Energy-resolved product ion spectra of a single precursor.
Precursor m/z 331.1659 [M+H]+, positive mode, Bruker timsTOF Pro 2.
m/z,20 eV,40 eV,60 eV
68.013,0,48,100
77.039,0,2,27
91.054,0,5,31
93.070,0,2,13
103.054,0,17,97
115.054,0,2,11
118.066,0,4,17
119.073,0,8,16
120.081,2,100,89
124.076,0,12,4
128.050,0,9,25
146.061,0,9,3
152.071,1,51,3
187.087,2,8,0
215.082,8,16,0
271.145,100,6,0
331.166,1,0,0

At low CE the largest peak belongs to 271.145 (C16H19N2O2+); by high CE, 68.013 (C3H2NO+) is largest.
{"fragments": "271.145 C16H19N2O2+; 215.082 C12H11N2O2+; 152.071 C8H10NO2+; 128.050 C9H6N+; 124.076 C7H10NO+; 120.081 C8H10N+; 119.073 C8H9N+; 118.066 C8H8N+", "formula": "C18H22N2O4", "smiles": "CCC(C)c1cc(C(=O)NC(Cc2ccccc2)C(=O)OC)on1"}
